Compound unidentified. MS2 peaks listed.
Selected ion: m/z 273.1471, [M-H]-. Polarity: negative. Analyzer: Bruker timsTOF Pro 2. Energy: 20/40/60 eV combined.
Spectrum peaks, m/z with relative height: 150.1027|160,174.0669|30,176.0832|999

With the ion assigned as [M-H]-, the free molecule has mass 273.1471 + 1.0073 = 274.1544.
Considering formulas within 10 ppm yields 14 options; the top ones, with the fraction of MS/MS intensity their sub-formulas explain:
C15H21F3O -0.3 ppm, 87%
C13H18N6O +0.6 ppm, 100%
C8H18F4N6 +5.4 ppm, 87%
C12H22N2O5 +5.5 ppm, 13%
C17H22O3 -9.2 ppm, 87%
Flag: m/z 150.1027 has no C17H22O3-derived formula; C13H18N6O gives C8H12N3-.
The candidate C13H18N6O wins on explained fragment intensity; error +0.6 ppm, RDBE 8.
Fragment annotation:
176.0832 C9H10N3O-, loss of C4H7N3
150.1027 C8H12N3-, loss of C5H5N3O
For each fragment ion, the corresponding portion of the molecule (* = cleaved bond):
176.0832 *C(=O)Nc1cc(C2CCCC2)[nH]n1
150.1027 *Nc1cc(C2CCCC2)[nH]n1
This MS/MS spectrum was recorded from n1c(NC(=O)Nc2cc(C3CCCC3)[nH]n2)ccn1C, which has the formula C13H18N6O.
